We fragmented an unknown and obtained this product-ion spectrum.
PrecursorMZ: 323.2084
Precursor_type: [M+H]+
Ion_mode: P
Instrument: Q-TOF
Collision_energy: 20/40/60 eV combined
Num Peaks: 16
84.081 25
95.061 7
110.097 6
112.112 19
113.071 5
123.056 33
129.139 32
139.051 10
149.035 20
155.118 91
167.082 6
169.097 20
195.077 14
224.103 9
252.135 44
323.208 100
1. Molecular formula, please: C16H26N4O3
2. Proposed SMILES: CCOC(=O)c1cc(NC(=O)NCCCN2CCCC2)cn1C
